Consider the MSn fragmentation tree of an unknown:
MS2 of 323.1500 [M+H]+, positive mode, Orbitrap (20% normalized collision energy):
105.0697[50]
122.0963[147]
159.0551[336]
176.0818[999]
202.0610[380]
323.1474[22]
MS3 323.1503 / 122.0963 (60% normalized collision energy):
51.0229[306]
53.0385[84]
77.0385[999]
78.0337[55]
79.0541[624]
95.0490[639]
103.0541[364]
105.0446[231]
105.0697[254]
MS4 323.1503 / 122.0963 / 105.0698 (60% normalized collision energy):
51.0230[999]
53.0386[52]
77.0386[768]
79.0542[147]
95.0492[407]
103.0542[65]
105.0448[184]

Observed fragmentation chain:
C18H19N4O2+, minus C10H7N3O2 gives C8H12N+, minus H3N gives C8H9+
1. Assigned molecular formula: C18H18N4O2
2. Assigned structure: O=C(NCCc1ccccc1)NCc1nccnc1-c1ccoc1
3. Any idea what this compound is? 3-{[3-(furan-3-yl)pyrazin-2-yl]methyl}-1-(2-phenylethyl)urea
